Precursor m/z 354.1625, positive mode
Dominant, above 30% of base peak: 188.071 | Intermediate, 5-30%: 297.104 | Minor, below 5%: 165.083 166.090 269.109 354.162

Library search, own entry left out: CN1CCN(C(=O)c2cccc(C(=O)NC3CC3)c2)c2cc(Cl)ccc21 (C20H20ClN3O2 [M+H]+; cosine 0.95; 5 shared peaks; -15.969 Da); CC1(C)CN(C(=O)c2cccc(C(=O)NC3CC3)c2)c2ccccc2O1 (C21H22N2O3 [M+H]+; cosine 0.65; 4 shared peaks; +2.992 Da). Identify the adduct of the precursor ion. [M+H]+. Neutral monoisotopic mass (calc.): 353.1540. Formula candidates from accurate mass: C12H27N5O3S2 (-0.9 ppm), C18H25FNO3P (-1.1 ppm), C20H20FN3O2 (+3.6 ppm), C15H26F2NO4P (-4.3 ppm), C12H19F4N7O (-9.9 ppm); 54 CHNOPSFCl formulas within 10 ppm. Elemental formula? C20H20FN3O2. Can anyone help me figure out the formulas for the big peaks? 297.104 C17H14FN2O2+, 188.071 C11H10NO2+. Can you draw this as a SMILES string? C1CC1NC(=O)c1cccc(C(=O)N2CCN(C)c3ccc(F)cc32)c1. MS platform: Bruker timsTOF Pro 2. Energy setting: 20 eV. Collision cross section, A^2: 183.3.
